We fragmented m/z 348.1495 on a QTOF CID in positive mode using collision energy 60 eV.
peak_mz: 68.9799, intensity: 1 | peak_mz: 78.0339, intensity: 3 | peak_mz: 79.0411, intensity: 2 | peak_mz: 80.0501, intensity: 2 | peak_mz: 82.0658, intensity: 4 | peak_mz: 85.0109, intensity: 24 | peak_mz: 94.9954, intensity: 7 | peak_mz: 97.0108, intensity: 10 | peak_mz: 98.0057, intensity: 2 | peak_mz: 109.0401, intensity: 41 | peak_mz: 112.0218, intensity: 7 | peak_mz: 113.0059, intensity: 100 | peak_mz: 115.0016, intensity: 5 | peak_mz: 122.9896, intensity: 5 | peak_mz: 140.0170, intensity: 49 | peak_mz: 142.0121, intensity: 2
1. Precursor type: [M+H]+
2. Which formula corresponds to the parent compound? C16H21N5O2S
3. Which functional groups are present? amide; tertiary amine; piperidine; thiophene; pyrazole
4. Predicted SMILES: Cn1cc(C(=O)NC2CCN(Cc3cc(C(N)=O)cs3)CC2)cn1
5. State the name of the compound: N-{1-[(4-carbamoylthiophen-2-yl)methyl]piperidin-4-yl}-1-methyl-1H-pyrazole-4-carboxamide
